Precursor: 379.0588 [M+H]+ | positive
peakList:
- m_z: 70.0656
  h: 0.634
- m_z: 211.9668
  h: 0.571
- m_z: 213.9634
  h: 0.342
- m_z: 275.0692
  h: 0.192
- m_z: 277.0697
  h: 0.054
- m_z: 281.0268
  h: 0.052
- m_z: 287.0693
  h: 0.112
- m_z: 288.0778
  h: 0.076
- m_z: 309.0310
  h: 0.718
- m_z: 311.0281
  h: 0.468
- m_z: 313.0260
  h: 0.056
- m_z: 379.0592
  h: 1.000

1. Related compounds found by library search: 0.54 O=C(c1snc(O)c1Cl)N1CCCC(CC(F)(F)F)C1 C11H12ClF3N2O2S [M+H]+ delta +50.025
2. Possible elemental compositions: C17H7FN6O4 (+0.6 ppm), C14H12Cl2N8O (+1.1 ppm), C13H16Cl2F4N2O2 (-2.6 ppm), C10H7ClF4N10 (+9.4 ppm), C14H8F6N4O2 (-9.6 ppm); 196 CHNOPSFCl formulas within 10 ppm
3. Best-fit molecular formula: C14H12Cl2N8O
4. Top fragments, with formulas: 309.0310 C13H11Cl2N4O+; 275.0692 C13H12ClN4O+; 70.0656 C4H8N+
5. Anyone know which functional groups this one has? amide, benzene ring, pyrrolidine, aryl chloride
6. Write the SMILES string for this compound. O=C(c1cnnn1-c1cccc(Cl)c1Cl)N1CCCC1c1nnn[nH]1
7. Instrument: Bruker timsTOF Pro 2
8. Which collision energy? 20 eV
9. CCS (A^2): 179.7
